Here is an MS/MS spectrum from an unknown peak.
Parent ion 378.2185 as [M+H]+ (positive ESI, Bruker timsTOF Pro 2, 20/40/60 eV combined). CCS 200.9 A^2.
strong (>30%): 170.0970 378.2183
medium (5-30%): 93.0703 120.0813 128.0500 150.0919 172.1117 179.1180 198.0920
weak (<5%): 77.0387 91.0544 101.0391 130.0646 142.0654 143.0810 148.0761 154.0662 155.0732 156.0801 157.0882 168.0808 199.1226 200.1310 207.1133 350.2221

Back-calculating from [M+H]+, 378.2185 - 1.0073 yields a neutral mass of 377.2112 Da.
Filtering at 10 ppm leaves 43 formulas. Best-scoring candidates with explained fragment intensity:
C20H28FN3O3 -0.7 ppm, 100%
C21H32NO3P -2.0 ppm, 99%
C23H27N3O2 +2.4 ppm, 100%
C16H24FN9O +6.5 ppm, 100%
C20H31N3O2S -6.6 ppm, 99%
Equal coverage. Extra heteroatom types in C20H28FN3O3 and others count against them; C23H27N3O2 stands (+2.4 ppm, RDBE 12).
Breaking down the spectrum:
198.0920 C13H12NO+, loss of C10H16N2O
179.1180 C10H15N2O+, loss of C13H13NO
172.1117 C12H14N+, loss of C11H14N2O2
170.0970 C12H12N+, loss of C11H16N2O2
157.0882 C11H11N+, loss of C12H17N2O2
150.0919 C9H12NO+, loss of C14H16N2O
128.0500 C9H6N+, loss of C14H22N2O2
120.0813 C8H10N+, loss of C15H18N2O2
77.0387 C6H5+, loss of C17H23N3O2; phenyl
These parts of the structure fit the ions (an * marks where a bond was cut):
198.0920 *C(=O)c1cc(C(C)C)nc2ccccc12
179.1180 *N(C)Cc1ncc(C)c(OC)c1C
172.1117 *c1cc(C(C)C)nc2ccccc12
170.0970 *c1cc(C(C)C)nc2ccccc12
Correct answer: COc1c(C)cnc(CN(C)C(=O)c2cc(C(C)C)nc3ccccc23)c1C with formula C23H27N3O2
